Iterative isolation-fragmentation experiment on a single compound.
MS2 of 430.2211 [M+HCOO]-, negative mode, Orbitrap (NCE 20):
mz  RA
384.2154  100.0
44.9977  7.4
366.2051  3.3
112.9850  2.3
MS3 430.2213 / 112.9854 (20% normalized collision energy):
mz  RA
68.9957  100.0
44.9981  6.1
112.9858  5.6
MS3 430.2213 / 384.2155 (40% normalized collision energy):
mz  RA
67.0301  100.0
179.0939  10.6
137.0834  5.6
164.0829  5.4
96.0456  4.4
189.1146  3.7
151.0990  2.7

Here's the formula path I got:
C20H28N7O4-, minus CH2O2 gives C19H26N7O2-
Formula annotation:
C19H27N7O2
Structure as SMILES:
CN(C)c1cc(N2CC(O)CC2CNC(=O)C2CC(n3ccnc3)C2)ncn1
